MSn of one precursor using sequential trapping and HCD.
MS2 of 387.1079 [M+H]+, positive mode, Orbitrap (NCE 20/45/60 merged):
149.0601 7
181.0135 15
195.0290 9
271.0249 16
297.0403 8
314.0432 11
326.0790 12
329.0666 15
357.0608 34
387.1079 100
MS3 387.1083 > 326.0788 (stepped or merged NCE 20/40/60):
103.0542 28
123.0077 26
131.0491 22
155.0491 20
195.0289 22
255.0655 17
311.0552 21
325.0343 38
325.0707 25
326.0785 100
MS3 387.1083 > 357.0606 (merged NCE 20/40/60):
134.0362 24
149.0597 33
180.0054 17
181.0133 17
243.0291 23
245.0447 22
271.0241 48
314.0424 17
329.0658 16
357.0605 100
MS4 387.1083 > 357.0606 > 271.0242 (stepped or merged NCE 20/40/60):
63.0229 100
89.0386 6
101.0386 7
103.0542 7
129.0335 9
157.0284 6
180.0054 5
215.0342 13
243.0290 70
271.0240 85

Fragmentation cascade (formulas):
C20H19O8+ -(C2H5O2)-> C18H14O6+
C20H19O8+ -(C2H6)-> C18H13O8+
1. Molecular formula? C20H18O8
2. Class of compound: Isoflavonoids / O-methylated isoflavonoids
3. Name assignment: Irisflorentin
4. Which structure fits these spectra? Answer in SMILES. COc1cc(-c2coc3cc4c(c(OC)c3c2=O)OCO4)cc(OC)c1OC
5. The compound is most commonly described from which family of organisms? Iridaceae
